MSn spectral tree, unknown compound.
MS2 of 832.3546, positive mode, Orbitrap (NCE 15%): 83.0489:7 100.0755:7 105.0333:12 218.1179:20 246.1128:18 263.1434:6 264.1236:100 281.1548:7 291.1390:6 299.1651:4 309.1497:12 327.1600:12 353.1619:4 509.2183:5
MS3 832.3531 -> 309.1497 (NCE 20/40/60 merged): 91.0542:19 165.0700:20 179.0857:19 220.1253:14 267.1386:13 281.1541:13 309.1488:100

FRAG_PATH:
C45H54NO14+ -(C25H33NO11)-> C20H21O3+
What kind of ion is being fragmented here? [M+H]+. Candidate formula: C45H53NO14. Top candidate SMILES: O=C(C)OC1C(=O)C2(C)C(O)CC3OCC3(OC(C)=O)C2C(OC(=O)c2ccccc2)C2(O)CC(OC(=O)C(O)C(NC(=O)C(C)=CC)c3ccccc3)C(C)=C1C2(C)C. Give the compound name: Cephalomannine.
